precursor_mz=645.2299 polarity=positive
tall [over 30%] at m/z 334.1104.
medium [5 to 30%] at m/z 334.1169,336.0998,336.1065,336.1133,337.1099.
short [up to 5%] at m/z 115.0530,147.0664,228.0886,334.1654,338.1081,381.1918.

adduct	[2M+Na]+
formula	C15H19ClFN3O
smiles	Cc1nnc(CN(Cc2cc(F)ccc2Cl)C(C)(C)C)o1
instrument	Bruker timsTOF Pro 2
collision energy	40 eV
ccs	234.3
